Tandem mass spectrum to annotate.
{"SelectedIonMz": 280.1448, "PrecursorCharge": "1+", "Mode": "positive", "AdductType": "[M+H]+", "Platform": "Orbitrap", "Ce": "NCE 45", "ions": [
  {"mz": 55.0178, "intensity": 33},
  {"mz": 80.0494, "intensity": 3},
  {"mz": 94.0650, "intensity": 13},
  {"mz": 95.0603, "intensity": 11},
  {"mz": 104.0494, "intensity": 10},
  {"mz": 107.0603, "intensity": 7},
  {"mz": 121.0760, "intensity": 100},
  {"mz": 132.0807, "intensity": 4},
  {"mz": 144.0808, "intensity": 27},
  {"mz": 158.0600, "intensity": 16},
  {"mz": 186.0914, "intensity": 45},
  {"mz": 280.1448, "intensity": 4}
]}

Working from [M+H]+: M = 280.1448 - 1.0073 = 279.1375 Da.
Against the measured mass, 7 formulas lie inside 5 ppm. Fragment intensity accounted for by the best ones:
C17H17N3O +1.3 ppm, 100%
C7H15F2N9O +2.7 ppm, 96%
C14H18FN3O2 -2.8 ppm, 100%
Equal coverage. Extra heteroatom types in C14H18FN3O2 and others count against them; C17H17N3O stands (+1.3 ppm, RDBE 11).
Fragment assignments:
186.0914 C12H12NO+, loss of C5H6N2
158.0600 C10H8NO+, loss of C7H10N2
144.0808 C10H10N+, loss of C7H8N2O
121.0760 C7H9N2+, loss of C10H9NO
107.0603 C6H7N2+, loss of C11H11NO
104.0494 C7H6N+, loss of C10H12N2O
95.0603 C5H7N2+, loss of C12H11NO
94.0650 C6H8N+, loss of C11H10N2O
55.0178 C3H3O+, loss of C14H15N3
Fragmentation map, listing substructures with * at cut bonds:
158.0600 *C(=O)c1cn(C)c2ccccc12
121.0760 *C1CCc2nc[nH]c2C1
107.0603 *CCc1nc[nH]c1C*
Superclass/class: Organoheterocyclic compounds > Indoles and derivatives > N-alkylindoles
So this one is Ramosetron, C17H17N3O, with SMILES Cn1cc(C(=O)C2CCc3nc[nH]c3C2)c2ccccc21.
